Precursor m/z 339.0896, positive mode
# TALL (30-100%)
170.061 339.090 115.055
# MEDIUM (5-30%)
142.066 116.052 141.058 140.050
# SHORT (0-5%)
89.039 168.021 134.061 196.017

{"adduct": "[M+H]+", "formula": "C19H15ClN2O2", "precursor_ion": "C19H16ClN2O2+", "fragments": "170.061 C11H8NO+, 142.066 C10H8N+, 141.058 C10H7N+, 140.050 C10H6N+, 115.055 C9H7+", "groups": "amide, nitrile, benzene ring, aryl chloride", "smiles": "N#CC1(c2ccc(C(=O)N3CCOc4ccc(Cl)cc43)cc2)CC1", "instrument": "Bruker timsTOF Pro 2", "collision_energy": "20/40/60 eV combined", "ccs": "179.7"}
